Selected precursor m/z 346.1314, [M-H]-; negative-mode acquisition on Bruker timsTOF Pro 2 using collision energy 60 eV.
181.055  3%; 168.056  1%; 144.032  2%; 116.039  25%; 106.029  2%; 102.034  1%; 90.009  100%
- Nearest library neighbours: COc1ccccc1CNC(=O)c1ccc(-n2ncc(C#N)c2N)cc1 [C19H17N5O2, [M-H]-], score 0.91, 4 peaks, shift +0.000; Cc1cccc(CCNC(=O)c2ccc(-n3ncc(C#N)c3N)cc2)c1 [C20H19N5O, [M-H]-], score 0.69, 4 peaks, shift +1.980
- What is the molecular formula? C19H17N5O2
- Key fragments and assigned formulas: 90.009 C4N3-
- How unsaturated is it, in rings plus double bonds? 14
- Annotation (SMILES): COc1cccc(CNC(=O)c2ccc(-n3ncc(C#N)c3N)cc2)c1
